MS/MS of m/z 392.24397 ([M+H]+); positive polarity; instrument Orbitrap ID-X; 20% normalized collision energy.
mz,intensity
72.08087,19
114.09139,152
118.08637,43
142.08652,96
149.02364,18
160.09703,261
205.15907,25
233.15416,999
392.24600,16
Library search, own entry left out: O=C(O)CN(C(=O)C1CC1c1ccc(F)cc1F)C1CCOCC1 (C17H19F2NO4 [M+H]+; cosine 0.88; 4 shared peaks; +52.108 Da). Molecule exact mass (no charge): 391.2359. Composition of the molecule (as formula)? C22H33NO5. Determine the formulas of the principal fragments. 233.15416 C15H21O2+, 160.09703 C7H14NO3+, 142.08652 C7H12NO2+, 118.08637 C5H12NO2+, 114.09139 C6H12NO+. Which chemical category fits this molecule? Naphthofurans. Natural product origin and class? Terpenoids > Sesquiterpenoids. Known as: Purpuride. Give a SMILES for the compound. CC(=O)NC(C(=O)OC1CCC(C)(C)C2CCC3=C(COC3=O)C12C)C(C)C.
